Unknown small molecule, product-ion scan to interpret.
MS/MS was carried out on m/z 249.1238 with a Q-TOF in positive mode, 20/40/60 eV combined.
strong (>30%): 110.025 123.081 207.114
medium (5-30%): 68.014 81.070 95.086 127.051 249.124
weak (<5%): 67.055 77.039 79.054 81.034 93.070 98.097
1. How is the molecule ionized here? [M+H-NH3]+
2. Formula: C13H19N3O3
3. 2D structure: Cc1ocnc1C(=O)NC1(CC(N)=O)CCCCC1
